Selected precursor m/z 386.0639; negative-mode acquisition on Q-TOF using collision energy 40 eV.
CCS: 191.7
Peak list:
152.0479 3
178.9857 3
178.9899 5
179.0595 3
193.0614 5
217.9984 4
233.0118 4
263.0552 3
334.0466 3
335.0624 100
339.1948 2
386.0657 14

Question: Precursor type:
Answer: [M-H]-
Question: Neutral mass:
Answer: 387.0710
Question: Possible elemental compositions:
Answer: C15H13ClF3N5O2 (+0.5 ppm), C20H12F3NO4 (-1.7 ppm), C20H18ClNO3S (+4.1 ppm), C15H16ClF2N5OS (-5.3 ppm), C13H23FNO5PS2 (-7.1 ppm); 169 CHNOPSFCl formulas within 10 ppm
Question: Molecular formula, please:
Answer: C15H13ClF3N5O2
Question: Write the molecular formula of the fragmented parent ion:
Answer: C15H12ClF3N5O2-
Question: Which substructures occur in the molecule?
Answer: benzene ring, imidazole, pyrimidine, trifluoromethyl, aryl chloride
Question: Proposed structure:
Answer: Cn1c(NCc2ccc(Cl)c(C(F)(F)F)c2)nc2c1c(=O)[nH]c(=O)n2C
Question: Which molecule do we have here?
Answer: 8-({[4-chloro-3-(trifluoromethyl)phenyl]methyl}amino)-3,7-dimethyl-2,3,6,7-tetrahydro-1H-purine-2,6-dione
